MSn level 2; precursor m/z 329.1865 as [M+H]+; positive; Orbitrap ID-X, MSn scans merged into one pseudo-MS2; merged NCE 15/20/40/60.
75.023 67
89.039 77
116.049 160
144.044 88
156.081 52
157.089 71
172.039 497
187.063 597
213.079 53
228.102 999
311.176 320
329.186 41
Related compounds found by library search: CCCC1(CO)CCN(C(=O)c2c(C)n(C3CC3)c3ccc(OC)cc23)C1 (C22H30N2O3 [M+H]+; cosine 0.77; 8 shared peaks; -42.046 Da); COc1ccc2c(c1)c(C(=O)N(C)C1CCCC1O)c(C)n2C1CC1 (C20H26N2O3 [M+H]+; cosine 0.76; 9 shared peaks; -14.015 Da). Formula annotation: C19H24N2O3. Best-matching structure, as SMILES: COc1ccc2c(c1)c(C(=O)NCC(O)C1CC1)c(C)n2C1CC1.
